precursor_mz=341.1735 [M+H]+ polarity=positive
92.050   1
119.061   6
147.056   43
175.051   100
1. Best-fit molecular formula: C17H20N6O2
2. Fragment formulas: 175.051 C9H7N2O2+; 147.056 C8H7N2O+; 119.061 C7H7N2+
3. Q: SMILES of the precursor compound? Cn1c(=O)[nH]c2ccc(C(=O)N3CCC(Cn4cncn4)CC3)cc21
4. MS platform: Bruker timsTOF Pro 2
5. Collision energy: 40 eV
6. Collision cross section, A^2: 186.8
